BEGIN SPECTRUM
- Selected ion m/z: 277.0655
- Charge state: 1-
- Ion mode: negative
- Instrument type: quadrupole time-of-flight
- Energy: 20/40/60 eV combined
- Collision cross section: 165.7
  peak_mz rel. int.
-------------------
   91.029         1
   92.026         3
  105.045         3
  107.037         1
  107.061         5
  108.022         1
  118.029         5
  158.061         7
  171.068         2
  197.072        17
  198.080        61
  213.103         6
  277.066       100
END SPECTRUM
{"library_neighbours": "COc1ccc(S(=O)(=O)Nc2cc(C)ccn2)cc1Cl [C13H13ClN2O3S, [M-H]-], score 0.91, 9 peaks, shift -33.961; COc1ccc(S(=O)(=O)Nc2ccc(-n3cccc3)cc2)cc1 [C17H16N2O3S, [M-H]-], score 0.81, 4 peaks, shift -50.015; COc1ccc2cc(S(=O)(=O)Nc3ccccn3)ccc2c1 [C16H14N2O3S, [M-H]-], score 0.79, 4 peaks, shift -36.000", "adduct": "[M-H]-", "formula": "C13H14N2O3S", "groups": "methoxy, sulfonamide, benzene ring, pyridine", "smiles": "COc1ccc(S(=O)(=O)Nc2cc(C)ccn2)cc1"}
